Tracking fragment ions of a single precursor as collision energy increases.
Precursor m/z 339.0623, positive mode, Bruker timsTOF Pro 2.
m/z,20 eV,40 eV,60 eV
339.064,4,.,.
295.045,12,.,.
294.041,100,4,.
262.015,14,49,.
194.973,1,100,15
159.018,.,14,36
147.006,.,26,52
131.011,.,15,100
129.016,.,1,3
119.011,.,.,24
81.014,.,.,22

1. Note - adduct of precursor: [M+H]+
2. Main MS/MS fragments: 294.041 C11H11F3NO3S+; 262.015 C10H7F3NO2S+; 194.973 C6H2F3O2S+
3. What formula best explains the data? C12H13F3N2O4S
4. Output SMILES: COC1CC(C(N)=O)N(S(=O)(=O)c2ccc(F)c(F)c2F)C1
